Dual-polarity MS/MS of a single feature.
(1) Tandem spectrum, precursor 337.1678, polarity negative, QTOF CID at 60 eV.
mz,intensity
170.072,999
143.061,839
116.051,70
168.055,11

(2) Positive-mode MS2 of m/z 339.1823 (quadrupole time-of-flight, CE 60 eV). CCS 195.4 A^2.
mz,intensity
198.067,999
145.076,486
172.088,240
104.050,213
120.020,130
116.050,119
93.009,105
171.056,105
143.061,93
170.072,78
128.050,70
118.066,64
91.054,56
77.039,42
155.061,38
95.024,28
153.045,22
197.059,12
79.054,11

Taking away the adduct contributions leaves 338.1751 from 337.1678 as [M-H]-, 338.1750 from 339.1823 as [M+H]+.
Write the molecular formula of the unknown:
C19H22N4O2
What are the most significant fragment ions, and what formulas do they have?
from the [M-H]- precursor, 170.072 C10H8N3-
Any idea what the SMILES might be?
O=C(Nc1cnc(-c2ccccc2)nc1)NC1CCOC(C2CC2)C1
